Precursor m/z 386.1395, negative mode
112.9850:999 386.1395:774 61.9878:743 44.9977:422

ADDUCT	[M+Cl]-
NEUTRAL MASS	351.1695
FORMULA	C19H21N5O2
SMILES	COc1cccc(CCNC(=O)NCc2ccc(-n3ccnc3)nc2)c1
INSTRUMENT	Orbitrap ID-X
COLLISION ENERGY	NCE 15%
